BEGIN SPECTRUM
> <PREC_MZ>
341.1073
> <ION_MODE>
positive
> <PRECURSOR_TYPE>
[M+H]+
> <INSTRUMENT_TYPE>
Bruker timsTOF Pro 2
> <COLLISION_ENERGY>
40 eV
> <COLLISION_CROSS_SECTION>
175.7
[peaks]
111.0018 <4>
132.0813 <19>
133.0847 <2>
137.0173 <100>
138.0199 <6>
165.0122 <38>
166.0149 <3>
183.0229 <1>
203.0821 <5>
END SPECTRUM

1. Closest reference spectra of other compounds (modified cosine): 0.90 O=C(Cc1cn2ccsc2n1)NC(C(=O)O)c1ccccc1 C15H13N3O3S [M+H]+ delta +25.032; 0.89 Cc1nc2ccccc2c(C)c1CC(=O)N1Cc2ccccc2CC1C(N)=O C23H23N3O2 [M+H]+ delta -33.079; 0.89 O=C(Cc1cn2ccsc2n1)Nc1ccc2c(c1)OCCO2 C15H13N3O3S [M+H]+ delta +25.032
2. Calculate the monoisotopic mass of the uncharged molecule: 340.0994
3. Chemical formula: C17H16N4O2S
4. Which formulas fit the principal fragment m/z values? 203.0821 C11H11N2O2+; 165.0122 C7H5N2OS+; 137.0173 C6H5N2S+; 132.0813 C9H10N+
5. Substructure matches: amide; benzene ring; imidazole; thiazole
6. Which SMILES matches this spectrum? NC(=O)C1CCN(C(=O)Cc2cn3ccsc3n2)c2ccccc21
